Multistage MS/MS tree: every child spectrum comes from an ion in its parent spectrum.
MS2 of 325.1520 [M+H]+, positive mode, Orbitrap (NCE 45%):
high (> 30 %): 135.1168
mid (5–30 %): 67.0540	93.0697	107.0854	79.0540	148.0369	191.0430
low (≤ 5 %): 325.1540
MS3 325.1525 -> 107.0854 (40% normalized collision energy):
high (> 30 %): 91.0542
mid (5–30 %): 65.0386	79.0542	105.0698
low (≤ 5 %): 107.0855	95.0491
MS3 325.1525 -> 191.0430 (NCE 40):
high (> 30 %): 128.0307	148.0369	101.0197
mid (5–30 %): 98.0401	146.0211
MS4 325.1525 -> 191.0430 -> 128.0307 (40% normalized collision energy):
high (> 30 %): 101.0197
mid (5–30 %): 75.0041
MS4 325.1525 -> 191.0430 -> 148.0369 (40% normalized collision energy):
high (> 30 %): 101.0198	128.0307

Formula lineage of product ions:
C17H20F3N2O+ -(C9H9F3N2O)-> C8H11+
C17H20F3N2O+ -(C10H14)-> C7H6F3N2O+ -(CH2FNO)-> C6H4F2N+
C17H20F3N2O+ -(C10H14)-> C7H6F3N2O+ -(CHNO)-> C6H5F3N+
Formula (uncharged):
C17H19F3N2O
Q: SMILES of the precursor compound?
O=C(Nc1ccc(F)c(F)c1F)NC12CC3CC(CC(C3)C1)C2
